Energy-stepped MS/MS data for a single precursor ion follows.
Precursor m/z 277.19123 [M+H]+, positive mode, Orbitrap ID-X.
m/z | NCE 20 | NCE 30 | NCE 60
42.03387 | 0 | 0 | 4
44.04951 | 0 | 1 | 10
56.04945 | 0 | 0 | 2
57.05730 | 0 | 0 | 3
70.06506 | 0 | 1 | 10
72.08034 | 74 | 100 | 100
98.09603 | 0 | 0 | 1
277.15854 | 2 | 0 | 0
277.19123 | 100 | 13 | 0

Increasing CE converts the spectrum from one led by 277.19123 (C16H25N2O2+) to one led by 72.08034 (C4H10N+).
Product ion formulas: 72.08034 C4H10N+. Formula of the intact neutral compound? C16H24N2O2. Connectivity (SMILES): CN(C)CCOc1cccc(NC(=O)C2CCCC2)c1.
